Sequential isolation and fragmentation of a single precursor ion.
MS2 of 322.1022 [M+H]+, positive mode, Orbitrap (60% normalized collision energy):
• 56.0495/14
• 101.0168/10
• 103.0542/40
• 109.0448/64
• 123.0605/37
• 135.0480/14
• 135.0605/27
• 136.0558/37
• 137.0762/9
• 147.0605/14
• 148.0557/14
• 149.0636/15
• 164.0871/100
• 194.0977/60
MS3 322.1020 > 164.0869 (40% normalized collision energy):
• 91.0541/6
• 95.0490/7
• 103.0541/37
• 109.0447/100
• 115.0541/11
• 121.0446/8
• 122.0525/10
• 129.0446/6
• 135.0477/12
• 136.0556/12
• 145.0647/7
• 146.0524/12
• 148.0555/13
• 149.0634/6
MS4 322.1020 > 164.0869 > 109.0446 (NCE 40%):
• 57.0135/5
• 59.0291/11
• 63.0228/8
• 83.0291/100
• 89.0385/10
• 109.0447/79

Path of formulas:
C15H17FN3O2S+ -(C5H6N2O2S)-> C10H11FN+ -(C3H5N)-> C7H6F+
Question: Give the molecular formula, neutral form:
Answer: C15H16FN3O2S
Question: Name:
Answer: 2-[2-(3-fluorophenyl)morpholin-4-yl]-N-(1,3-thiazol-2-yl)acetamide
Question: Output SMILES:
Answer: O=C(CN1CCOC(c2cccc(F)c2)C1)Nc1nccs1
